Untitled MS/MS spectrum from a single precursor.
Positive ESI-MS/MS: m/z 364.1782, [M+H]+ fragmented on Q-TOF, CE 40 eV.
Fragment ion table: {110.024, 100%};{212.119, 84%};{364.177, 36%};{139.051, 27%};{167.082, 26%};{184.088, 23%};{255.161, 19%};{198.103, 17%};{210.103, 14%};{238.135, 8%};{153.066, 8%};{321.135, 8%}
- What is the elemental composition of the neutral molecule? C20H21N5O2
- Best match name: 1-(5-methyl-1,3-oxazole-4-carbonyl)-4-(6-phenylpyridazin-3-yl)-1,4-diazepane
- Elucidated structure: Cc1ocnc1C(=O)N1CCCN(c2ccc(-c3ccccc3)nn2)CC1
